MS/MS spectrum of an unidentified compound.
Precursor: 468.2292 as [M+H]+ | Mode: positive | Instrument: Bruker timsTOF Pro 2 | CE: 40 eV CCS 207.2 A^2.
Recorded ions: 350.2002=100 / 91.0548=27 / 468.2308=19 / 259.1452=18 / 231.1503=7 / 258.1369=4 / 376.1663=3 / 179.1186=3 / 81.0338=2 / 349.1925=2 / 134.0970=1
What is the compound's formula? C29H29N3O3
Predicted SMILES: N#Cc1ccc(OCc2ccc(C(=O)N3CC4CCC3C3CN(Cc5ccccc5)CC43)o2)cc1
Name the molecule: 4-[(5-{4-benzyl-4,8-diazatricyclo[5.2.2.0,2,6]undecane-8-carbonyl}furan-2-yl)methoxy]benzonitrile
